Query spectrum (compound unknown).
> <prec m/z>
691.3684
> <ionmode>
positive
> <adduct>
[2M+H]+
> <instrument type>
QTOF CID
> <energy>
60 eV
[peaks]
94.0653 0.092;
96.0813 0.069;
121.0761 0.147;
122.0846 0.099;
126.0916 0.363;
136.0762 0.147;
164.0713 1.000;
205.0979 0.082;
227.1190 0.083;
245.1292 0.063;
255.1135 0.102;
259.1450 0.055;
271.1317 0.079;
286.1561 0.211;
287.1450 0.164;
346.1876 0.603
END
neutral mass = 345.1801
precursor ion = C34H47N10O6+
fragments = 346.1876 C17H24N5O3+; 227.1190 C14H15N2O+; 205.0979 C11H13N2O2+; 164.0713 C9H10NO2+; 136.0762 C8H10NO+; 122.0846 C7H10N2+; 121.0761 C7H9N2+; 94.0653 C6H8N+
formula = C17H23N5O3
rdbe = 9
groups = amide, methoxy, pyridine, pyrrolidine
smiles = COC1CN(C(=O)c2cc(O)nc(C(C)C)c2)CC1c1cn(C)nn1
